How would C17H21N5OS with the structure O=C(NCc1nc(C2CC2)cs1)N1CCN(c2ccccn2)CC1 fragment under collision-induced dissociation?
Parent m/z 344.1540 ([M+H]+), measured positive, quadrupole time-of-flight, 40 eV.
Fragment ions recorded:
mz,intensity,formula
190.098,8,C10H12N3O+
181.044,15,C8H9N2OS+
164.119,15,C9H14N3+
148.087,4,C8H10N3+
147.093,7,C9H11N2+
138.038,100,C7H8NS+
121.076,35,C7H9N2+
111.027,6,
110.006,2,C5H4NS+
98.019,7,
97.011,7,
94.066,2,
CCS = 178.5
